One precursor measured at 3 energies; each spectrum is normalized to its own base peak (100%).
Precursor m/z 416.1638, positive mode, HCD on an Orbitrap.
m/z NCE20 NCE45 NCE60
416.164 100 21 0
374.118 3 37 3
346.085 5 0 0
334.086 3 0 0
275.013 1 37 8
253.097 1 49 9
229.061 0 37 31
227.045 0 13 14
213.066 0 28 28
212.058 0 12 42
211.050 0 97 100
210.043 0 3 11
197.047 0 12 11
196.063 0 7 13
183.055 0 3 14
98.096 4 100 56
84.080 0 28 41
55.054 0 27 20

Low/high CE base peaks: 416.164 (C21H26N3O4S+) / 211.050 (C12H7N2O2+).
Which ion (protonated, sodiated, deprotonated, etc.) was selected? [M+H]+
Assign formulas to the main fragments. 374.118 C18H20N3O4S+; 253.097 C15H13N2O2+; 213.066 C12H9N2O2+; 212.058 C12H8N2O2+; 211.050 C12H7N2O2+; 210.043 C12H6N2O2+; 183.055 C11H7N2O+; 98.096 C6H12N+
Which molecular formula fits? C21H25N3O4S
Resolved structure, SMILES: CCCN1C(=O)c2cc(S(=O)(=O)N3CCCCC3C)ccc2Oc2cccnc21
Substance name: 8-[(2-METHYLPIPERIDINO)SULFONYL]-11-PROPYLPYRIDO[3,2-B][1,4]BENZOXAZEPIN-10(11H)-ONE
